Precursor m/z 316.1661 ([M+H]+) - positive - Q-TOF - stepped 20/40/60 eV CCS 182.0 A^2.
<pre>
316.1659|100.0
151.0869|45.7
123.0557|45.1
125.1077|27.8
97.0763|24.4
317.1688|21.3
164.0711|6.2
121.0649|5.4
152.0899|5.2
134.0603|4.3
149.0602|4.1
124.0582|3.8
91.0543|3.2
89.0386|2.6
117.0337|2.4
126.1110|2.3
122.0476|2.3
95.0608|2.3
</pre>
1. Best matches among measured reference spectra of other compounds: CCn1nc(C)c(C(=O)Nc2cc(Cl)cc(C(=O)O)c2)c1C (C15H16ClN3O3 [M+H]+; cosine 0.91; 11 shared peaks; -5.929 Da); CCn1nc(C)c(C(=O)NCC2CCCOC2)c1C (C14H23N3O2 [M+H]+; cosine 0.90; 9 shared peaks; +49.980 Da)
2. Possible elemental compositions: C17H21N3O3 (+1.7 ppm), C16H26ClNO3 (-4.1 ppm), C12H22ClN7O (+4.4 ppm), C12H21F4N3O2 (+5.8 ppm), C14H25N3O3S (-9.0 ppm); 34 CHNOPSFCl formulas within 10 ppm
3. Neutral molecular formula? C17H21N3O3
4. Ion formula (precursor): C17H22N3O3+
5. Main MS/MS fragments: 151.0869 C8H11N2O+, 125.1077 C7H13N2+, 123.0557 C6H7N2O+
6. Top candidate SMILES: CCn1nc(C)c(C(=O)Nc2ccc(C(=O)OC)cc2C)c1C
